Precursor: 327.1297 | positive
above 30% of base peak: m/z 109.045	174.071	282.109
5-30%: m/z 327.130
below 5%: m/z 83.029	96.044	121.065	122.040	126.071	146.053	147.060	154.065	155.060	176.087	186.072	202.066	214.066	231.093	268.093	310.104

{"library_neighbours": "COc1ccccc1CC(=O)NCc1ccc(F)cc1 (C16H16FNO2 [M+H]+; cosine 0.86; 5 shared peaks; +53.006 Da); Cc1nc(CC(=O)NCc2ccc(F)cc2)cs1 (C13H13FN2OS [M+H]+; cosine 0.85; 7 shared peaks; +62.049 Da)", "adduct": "[M+H]+", "neutral_mass": "326.1231", "formula": "C19H16F2N2O", "precursor_ion": "C19H17F2N2O+", "fragments": "231.093 C13H12FN2O+, 174.071 C11H9FN+, 154.065 C11H8N+, 126.071 C7H9FN+, 109.045 C7H6F+", "groups": "amide, benzene ring, aryl fluoride", "smiles": "O=C(Cc1cccn1-c1ccc(F)cc1)NCc1ccc(F)cc1", "name": "2-[1-(4-FLUOROPHENYL)-1H-PYRROL-2-YL]-N-[(4-FLUOROPHENYL)METHYL]ACETAMIDE", "instrument": "Orbitrap ID-X", "collision_energy": "NCE 20/30/60 merged"}
